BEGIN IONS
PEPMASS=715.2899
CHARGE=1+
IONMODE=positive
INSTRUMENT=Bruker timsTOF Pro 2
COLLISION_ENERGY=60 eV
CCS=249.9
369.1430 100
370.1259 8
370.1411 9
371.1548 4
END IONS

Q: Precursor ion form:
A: [2M+Na]+
Q: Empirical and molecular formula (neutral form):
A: C16H21F3N2O3
Q: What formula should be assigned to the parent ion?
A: C32H42F6N4NaO6+
